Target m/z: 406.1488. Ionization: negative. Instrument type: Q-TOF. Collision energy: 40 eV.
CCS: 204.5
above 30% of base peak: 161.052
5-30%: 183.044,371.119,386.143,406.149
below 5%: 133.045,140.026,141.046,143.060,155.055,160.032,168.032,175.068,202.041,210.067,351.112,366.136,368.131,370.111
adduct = [M-H]-
formula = C22H19F2N5O
name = N-{1-[3-fluoro-4-(4-methyl-1H-pyrazol-1-yl)phenyl]ethyl}-3-(2-fluorophenyl)-1H-pyrazole-4-carboxamide
smiles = Cc1cnn(-c2ccc(C(C)NC(=O)c3c[nH]nc3-c3ccccc3F)cc2F)c1
